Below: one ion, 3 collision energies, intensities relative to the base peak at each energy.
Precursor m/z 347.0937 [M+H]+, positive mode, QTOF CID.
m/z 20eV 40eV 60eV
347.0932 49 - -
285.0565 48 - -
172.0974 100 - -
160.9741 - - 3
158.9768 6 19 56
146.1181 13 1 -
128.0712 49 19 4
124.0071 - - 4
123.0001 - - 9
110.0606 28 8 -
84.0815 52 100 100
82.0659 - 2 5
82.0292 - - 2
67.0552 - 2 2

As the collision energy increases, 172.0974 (C8H14NO3+) gives way to 84.0815 (C5H10N+) as the dominant ion.
Q: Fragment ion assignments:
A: 285.0565 C13H15Cl2N2O+, 172.0974 C8H14NO3+, 158.9768 C7H5Cl2+, 146.1181 C7H16NO2+, 128.0712 C6H10NO2+, 110.0606 C6H8NO+, 84.0815 C5H10N+
Q: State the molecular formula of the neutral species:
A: C15H20Cl2N2O3
Q: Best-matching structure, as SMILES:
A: O=C(NCc1ccc(Cl)c(Cl)c1)N1CCCC(OCCO)C1
